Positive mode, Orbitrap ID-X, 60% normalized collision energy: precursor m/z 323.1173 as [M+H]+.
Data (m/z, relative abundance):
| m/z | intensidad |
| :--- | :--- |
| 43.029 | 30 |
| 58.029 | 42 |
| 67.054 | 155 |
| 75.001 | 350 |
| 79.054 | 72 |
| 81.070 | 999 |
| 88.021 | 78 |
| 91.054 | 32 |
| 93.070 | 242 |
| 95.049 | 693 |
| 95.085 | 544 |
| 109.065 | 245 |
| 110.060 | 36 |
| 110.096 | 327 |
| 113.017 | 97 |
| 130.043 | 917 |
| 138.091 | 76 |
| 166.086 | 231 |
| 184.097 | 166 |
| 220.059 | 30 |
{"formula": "C14H18N4O3S", "smiles": "C(=O)(CN1C(=O)C2CCCCC2C1=O)Nc1nnc(CC)s1"}
